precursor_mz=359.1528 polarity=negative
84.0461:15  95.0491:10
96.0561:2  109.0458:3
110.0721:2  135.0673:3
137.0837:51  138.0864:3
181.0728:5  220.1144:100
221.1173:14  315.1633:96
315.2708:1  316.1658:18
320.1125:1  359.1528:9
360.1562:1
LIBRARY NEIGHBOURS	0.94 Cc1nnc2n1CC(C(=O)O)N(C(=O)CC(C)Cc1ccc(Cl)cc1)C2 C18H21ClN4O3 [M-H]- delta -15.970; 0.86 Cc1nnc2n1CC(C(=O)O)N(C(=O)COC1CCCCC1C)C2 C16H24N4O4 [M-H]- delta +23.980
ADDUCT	[M-H]-
CANDIDATE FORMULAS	C18H21FN4O3 (+0.9 ppm), C21H20N4O2 (+4.0 ppm), C17H26ClFN2O3 (-4.2 ppm), C13H28O11 (-8.6 ppm); 76 CHNOPSFCl formulas within 10 ppm
FORMULA	C18H21FN4O3
PRECURSOR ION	C18H20FN4O3-
SMILES	Cc1nnc2n1CC(C(=O)O)N(C(=O)CC(C)Cc1cccc(F)c1)C2
INSTRUMENT	Bruker timsTOF Pro 2
COLLISION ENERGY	20/40/60 eV combined
CCS	187.2
